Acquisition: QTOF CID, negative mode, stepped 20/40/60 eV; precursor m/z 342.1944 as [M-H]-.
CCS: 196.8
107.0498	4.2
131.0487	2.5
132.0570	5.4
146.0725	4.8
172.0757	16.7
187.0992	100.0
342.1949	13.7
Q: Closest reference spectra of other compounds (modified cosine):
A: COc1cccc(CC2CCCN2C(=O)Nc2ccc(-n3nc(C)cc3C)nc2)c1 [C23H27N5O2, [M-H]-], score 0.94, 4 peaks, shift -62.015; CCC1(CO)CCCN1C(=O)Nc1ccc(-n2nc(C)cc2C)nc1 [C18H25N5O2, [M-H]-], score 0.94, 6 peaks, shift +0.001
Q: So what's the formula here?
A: C18H25N5O2
Q: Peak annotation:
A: 187.0992 C10H11N4-; 146.0725 C8H8N3-; 132.0570 C7H6N3-
Q: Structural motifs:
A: urea, pyridine, pyrazole
Q: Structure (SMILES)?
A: Cc1cc(C)n(-c2ccc(NC(=O)NCCC3CCCCO3)cn2)n1
